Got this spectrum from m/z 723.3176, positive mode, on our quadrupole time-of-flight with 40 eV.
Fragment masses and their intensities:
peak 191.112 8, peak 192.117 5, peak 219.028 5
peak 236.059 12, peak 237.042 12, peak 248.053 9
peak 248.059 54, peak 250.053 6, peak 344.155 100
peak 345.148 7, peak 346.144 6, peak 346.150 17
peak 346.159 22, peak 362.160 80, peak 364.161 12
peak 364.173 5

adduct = [2M+H]+
formula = C19H24ClN3O2
smiles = CCCC1(O)CCN(C(=O)c2nc(-c3cccc(Cl)c3)[nH]c2C)CC1
